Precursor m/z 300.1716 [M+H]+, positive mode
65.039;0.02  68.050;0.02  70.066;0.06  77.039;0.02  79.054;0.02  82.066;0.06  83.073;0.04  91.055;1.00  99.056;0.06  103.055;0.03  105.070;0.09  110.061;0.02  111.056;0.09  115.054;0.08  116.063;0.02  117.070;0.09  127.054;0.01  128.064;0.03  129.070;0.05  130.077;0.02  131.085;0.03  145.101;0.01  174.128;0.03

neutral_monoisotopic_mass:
299.1634
Chemical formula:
C17H21N3O2
Annotate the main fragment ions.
117.070 C9H9+, 115.054 C9H7+, 111.056 C5H7N2O+, 105.070 C8H9+, 91.055 C7H7+
Hallmark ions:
91.055 = benzyl/tropylium, 70.066 = pyrrolinium (proline/pyrrolidine immonium)
Functional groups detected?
amide; tertiary amine; benzene ring; pyrrolidine
Putative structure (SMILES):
Cc1cc(NC(=O)CN2CCCC2Cc2ccccc2)no1
Substance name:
2-(2-benzylpyrrolidin-1-yl)-N-(5-methyl-1,2-oxazol-3-yl)acetamide
Instrument:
Bruker timsTOF Pro 2
Energy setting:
60 eV
CCS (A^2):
169.3
